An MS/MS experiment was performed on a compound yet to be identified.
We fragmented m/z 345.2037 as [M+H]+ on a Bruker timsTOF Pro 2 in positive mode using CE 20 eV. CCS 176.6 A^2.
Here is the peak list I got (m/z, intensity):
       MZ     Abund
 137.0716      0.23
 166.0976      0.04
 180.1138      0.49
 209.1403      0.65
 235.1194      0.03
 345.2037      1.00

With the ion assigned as [M+H]+, the free molecule has mass 345.2037 - 1.0073 = 344.1964.
Note: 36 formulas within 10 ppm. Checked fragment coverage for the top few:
C17H24N6O2 +1.0 ppm, 100%
C12H25ClN10 +3.5 ppm, 100%
C16H28N2O6 +4.9 ppm, 100%
Fragments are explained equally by C17H24N6O2 and C12H25ClN10; identified formula C17H24N6O2 (+1.0 ppm, RDBE 9).
Fragment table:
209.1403 C10H17N4O+, loss of C7H8N2O
180.1138 C9H14N3O+, loss of C8H11N3O
166.0976 C8H12N3O+, loss of C9H13N3O
137.0716 C7H9N2O+, loss of C10H16N4O
Fragment-to-structure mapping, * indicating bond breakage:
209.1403 *N1CCOC(c2ccnc(N(C)C)n2)C1
137.0716 *C(=O)c1cn[nH]c1CCC
We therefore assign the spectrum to CCCc1[nH]ncc1C(=O)N1CCOC(c2ccnc(N(C)C)n2)C1, a compound of formula C17H24N6O2.
